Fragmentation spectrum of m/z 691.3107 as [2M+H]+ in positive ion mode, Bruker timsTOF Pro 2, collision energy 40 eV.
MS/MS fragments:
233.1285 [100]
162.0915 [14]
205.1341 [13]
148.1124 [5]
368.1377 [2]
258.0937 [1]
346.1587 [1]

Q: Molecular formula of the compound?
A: C18H23N3O2S
Q: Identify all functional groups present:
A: amide; aniline nitrogen; benzene ring; thiophene
Q: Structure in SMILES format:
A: C(=O)(CN(C)C(=O)c1cccc(NC(C)C)c1)NCc1cccs1
